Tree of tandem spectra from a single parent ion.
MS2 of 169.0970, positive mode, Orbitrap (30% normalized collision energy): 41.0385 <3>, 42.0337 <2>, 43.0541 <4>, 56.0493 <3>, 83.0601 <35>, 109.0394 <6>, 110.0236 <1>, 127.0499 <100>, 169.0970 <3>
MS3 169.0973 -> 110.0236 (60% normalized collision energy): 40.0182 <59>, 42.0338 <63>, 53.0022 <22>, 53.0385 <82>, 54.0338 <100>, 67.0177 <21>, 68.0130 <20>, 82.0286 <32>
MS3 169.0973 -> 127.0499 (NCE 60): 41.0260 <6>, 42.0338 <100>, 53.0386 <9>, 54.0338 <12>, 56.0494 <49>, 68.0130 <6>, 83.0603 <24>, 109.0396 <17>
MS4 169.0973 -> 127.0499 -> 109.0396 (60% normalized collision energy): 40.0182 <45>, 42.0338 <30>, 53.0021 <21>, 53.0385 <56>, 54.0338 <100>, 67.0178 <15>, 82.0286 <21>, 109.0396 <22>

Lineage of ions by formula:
C8H13N2O2+ -(C3H9N)-> C5H4NO2+
C8H13N2O2+ -(C3H6)-> C5H7N2O2+ -(H2O)-> C5H5N2O+
Which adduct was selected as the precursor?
[M+H]+
Elemental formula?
C8H12N2O2
Any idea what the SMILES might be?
Cc1nn(C(C)C)cc1C(=O)O
